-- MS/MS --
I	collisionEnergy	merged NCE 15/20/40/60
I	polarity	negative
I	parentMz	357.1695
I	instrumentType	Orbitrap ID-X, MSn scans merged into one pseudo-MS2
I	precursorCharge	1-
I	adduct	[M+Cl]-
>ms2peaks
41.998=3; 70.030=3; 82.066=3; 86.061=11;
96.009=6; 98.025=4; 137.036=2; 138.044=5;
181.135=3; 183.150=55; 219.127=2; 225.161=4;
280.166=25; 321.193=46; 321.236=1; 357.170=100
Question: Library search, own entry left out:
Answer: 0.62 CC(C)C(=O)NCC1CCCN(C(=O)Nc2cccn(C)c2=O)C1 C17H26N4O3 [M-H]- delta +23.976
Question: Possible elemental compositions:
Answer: C16H34O2S2 (+0.2 ppm), C16H26N4O3 (-1.2 ppm), C11H27ClN8O (+1.4 ppm), C10H27N8O2P (+2.0 ppm), C16H29ClF2N2 (+4.2 ppm); 10 CHNOPSFCl formulas within 5 ppm
Question: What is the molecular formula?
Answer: C16H26N4O3
Question: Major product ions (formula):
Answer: 321.193 C16H25N4O3-; 280.166 C14H22N3O3-; 183.150 C10H19N2O-; 86.061 C4H8NO-; 41.998 CNO-
Question: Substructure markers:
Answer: 41.998 = cyanate
Question: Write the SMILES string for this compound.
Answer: CC(C)C(=O)NCC1CCCN(C(=O)Nc2c(C)noc2C)C1
